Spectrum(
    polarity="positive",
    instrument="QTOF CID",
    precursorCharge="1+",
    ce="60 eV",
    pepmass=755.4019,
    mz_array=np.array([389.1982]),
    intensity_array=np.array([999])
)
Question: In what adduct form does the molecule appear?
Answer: [2M+Na]+
Question: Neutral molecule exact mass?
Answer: 366.2056
Question: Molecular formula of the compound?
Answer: C21H26N4O2
Question: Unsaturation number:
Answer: 11
